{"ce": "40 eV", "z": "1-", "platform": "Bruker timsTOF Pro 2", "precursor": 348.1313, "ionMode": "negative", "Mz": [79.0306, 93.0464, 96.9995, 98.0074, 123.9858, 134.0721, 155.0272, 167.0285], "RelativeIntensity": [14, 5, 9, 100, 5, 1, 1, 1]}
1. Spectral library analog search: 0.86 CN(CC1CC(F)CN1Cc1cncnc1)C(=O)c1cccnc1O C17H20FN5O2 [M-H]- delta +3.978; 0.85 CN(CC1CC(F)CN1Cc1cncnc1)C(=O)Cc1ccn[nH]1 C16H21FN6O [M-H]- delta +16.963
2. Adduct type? [M-H]-
3. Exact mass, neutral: 349.1373
4. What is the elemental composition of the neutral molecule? C16H20FN5OS
5. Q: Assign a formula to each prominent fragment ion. 98.0074 C4H4NS-, 96.9995 C4H3NS-, 79.0306 C4H3N2-
6. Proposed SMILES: CN(CC1CC(F)CN1Cc1cncnc1)C(=O)Nc1ccsc1
